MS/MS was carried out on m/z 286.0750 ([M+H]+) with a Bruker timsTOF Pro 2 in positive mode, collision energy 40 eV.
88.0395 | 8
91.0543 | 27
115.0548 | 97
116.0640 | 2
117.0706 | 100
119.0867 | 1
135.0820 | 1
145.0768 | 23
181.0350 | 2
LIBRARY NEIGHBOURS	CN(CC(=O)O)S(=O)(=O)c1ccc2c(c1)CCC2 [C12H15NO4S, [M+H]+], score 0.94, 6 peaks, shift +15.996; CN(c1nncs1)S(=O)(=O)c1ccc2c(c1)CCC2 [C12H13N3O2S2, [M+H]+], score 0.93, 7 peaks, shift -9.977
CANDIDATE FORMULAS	C8H11F4N5S (+2.1 ppm), C12H15NO5S (+2.2 ppm), C18H8FN3 (-8.8 ppm); 34 CHNOPSFCl formulas within 10 ppm
FORMULA	C12H15NO5S
RDBE	6
SMILES	O=C(O)C(CO)NS(=O)(=O)c1ccc2c(c1)CCC2
NAME	2-(2,3-dihydro-1H-indene-5-sulfonamido)-3-hydroxypropanoic acid
